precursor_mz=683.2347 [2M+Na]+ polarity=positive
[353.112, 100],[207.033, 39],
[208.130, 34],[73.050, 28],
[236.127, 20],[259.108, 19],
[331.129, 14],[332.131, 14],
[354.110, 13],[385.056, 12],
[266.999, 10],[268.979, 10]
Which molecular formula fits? C12H21F3N2O3S. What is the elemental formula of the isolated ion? C24H42F6N4NaO6S2+. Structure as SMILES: CC(C)(NS(C)(=O)=O)C(=O)NC1CCC(C(F)(F)F)CC1. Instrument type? Bruker timsTOF Pro 2. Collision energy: 60 eV. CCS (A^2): 241.2.
